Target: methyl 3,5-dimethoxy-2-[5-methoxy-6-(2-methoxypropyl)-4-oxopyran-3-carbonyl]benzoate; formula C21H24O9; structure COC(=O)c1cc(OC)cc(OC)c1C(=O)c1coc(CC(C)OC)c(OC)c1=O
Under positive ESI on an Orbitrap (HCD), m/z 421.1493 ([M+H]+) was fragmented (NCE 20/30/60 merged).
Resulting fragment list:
- big peaks (30-100%): 59.049 243.087 389.124
- mid-size peaks (5-30%): 165.055 167.034 193.050 225.076 303.087 331.082 421.150
- small peaks (0-5%): 69.033 153.055 167.070 271.061
